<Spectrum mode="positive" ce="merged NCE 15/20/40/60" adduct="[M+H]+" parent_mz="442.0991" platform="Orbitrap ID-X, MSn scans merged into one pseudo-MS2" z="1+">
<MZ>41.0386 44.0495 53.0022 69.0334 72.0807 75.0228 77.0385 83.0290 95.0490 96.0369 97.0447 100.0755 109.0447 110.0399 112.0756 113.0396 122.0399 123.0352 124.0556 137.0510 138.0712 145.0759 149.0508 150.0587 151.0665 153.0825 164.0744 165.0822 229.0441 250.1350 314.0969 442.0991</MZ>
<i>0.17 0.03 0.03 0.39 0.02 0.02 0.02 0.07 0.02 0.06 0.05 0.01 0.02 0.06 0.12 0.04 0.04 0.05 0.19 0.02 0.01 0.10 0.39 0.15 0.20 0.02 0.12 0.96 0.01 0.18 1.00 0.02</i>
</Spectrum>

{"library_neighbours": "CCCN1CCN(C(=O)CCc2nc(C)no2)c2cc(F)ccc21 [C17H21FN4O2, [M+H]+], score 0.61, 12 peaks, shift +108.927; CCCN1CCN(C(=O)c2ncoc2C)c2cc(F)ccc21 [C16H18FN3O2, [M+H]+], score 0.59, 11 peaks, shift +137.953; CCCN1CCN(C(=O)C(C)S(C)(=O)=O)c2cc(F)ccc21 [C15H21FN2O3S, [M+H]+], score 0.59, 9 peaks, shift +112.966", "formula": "C19H21ClFN3O4S", "smiles": "C(C)(C)(Oc1ccc(Cl)cc1)C(=O)NCCN1c2cc(F)ccc2N(C)S1(=O)=O"}
